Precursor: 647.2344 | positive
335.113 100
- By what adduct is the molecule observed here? [2M+Na]+
- Formula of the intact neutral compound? C16H16N4O3
- Which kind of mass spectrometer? Bruker timsTOF Pro 2
- CE: 40 eV
- CCS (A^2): 255.0
